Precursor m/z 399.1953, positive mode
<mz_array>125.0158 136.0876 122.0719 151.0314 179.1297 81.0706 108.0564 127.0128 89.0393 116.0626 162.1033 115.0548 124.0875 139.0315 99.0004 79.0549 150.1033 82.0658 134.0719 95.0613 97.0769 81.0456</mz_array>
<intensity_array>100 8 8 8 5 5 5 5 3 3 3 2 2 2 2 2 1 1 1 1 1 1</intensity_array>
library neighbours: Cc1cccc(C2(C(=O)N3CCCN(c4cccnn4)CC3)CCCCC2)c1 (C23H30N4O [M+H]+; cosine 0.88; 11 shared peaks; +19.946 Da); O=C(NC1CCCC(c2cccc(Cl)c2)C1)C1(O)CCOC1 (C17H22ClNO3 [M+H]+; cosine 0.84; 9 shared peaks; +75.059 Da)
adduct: [M+H]+
neutral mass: 398.1873
formula: C22H27ClN4O
precursor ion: C22H28ClN4O+
diagnostic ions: 125.0158 = chlorobenzyl
rdbe: 11
smiles: O=C(N1CCCN(c2cccnn2)CC1)C1(c2cccc(Cl)c2)CCCCC1
instrument: Bruker timsTOF Pro 2
collision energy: 60 eV
ccs: 186.0
